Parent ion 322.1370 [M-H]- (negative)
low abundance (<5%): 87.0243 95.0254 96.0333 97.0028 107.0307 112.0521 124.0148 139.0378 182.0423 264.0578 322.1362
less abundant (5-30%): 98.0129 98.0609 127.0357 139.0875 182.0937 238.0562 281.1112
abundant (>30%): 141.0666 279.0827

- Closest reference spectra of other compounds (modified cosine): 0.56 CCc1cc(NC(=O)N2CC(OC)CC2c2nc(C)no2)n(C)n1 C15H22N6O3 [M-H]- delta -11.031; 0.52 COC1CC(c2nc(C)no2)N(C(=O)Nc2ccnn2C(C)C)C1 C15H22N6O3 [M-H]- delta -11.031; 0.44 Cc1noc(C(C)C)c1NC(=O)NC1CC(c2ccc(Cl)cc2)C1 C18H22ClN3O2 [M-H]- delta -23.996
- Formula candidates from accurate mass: C16H19F2N3O2 (-0.8 ppm), C13H26ClN3O2S (+2.6 ppm), C9H19F2N9S (-2.9 ppm), C14H21N5O2S (+8.3 ppm), C13H23ClFN3O3 (+9.5 ppm); 36 CHNOPSFCl formulas within 10 ppm
- Suggest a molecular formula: C16H19F2N3O2
- What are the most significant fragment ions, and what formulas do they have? 279.0827 C13H11F2N3O2-; 182.0937 C8H12N3O2-; 127.0357 C7H5F2-
- SMILES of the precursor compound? C(CNC(=O)Nc1c(C)noc1C(C)C)c1cc(F)cc(F)c1
- Chemical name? 1-[2-(3,5-difluorophenyl)ethyl]-3-[3-methyl-5-(propan-2-yl)-1,2-oxazol-4-yl]urea
- Which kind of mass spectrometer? Bruker timsTOF Pro 2
- Which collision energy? 20/40/60 eV combined
- Collision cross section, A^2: 178.4
